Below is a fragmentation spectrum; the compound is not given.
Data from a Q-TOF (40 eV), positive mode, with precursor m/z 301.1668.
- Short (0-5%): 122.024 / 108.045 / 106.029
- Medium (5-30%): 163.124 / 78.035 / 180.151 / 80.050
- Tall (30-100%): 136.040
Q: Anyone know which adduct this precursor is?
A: [M+H]+
Q: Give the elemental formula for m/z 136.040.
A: C7H6NO2+
Q: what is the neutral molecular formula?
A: C16H20N4O2
Q: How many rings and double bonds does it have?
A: 9
Q: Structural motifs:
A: amide; methoxy; pyridine; piperidine; imidazole
Q: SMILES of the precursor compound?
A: COc1ncccc1C(=O)N1CCC(Cc2ncc[nH]2)CC1
